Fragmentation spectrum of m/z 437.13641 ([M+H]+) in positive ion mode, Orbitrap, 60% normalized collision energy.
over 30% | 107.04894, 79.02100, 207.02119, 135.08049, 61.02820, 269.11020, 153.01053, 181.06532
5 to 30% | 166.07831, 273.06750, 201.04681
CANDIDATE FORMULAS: C22H25ClO7 (+0.6 ppm), C23H29ClO2S2 (-1.4 ppm), C19H27F2O5PS (+1.5 ppm), C16H25F5N2O2S2 (+3.1 ppm); 134 CHNOPSFCl formulas within 5 ppm
FORMULA: C22H25ClO7
PRECURSOR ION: C22H26ClO7+
NAME: Ertugliflozin
SMILES: CCOc1ccc(Cc2cc(C34OCC(CO)(O3)C(O)C(O)C4O)ccc2Cl)cc1
